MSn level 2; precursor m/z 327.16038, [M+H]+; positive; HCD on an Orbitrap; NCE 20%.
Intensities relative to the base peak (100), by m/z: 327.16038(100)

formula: C21H18N4
smiles: c1cc(C)cc2c(-c3ccccc3)nc(NCc3cccnc3)nc12
